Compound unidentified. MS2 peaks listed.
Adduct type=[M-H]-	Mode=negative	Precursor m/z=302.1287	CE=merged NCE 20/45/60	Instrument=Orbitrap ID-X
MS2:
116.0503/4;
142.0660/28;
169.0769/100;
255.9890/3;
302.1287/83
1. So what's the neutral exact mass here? 303.1372
2. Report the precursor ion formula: C19H16N3O-
3. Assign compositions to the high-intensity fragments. 169.0769 C11H9N2-, 142.0660 C10H8N-, 116.0503 C8H6N-
4. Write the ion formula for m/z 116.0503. C8H6N-
5. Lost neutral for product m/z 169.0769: C8H7NO
6. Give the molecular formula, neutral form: C19H17N3O
7. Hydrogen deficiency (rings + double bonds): 13
8. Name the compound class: Indoles and derivatives / Pyridoindoles
9. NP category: Alkaloids; Anthranilic acid alkaloids; Benzodiazepine alkaloids
10. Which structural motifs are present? lactam, aniline nitrogen, benzene ring, indole
11. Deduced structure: CN1c2ccccc2C(=O)N2CCc3c([nH]c4ccccc34)C21
12. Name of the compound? Evodiamine
